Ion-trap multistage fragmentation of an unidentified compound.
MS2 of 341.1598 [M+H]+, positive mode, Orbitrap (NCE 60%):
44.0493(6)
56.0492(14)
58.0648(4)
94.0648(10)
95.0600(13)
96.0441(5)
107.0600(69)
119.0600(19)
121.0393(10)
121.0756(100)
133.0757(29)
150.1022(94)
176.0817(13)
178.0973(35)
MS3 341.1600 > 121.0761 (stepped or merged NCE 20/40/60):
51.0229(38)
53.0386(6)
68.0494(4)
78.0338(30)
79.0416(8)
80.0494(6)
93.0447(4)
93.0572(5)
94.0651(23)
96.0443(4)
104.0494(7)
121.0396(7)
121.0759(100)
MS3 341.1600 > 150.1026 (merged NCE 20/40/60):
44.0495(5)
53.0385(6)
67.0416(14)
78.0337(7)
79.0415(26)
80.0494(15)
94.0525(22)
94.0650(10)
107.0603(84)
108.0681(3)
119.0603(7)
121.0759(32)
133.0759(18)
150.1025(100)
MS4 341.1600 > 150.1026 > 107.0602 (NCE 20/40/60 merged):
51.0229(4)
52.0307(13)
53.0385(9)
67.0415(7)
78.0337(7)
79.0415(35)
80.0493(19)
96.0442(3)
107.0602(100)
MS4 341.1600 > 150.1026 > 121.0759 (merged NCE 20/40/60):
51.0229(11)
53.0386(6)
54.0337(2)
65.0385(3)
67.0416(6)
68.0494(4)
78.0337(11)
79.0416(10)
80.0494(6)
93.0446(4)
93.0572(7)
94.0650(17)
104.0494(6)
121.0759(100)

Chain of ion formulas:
C18H21N4O3+ -(C11H12N2O3)-> C7H9N2+
C18H21N4O3+ -(C10H9NO3)-> C8H12N3+ -(C2H5N)-> C6H7N2+
C18H21N4O3+ -(C10H9NO3)-> C8H12N3+ -(CH3N)-> C7H9N2+
1. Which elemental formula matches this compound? C18H20N4O3
2. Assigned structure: CCOc1ccc(NC(=O)N2CCN(c3cccnc3)C(=O)C2)cc1
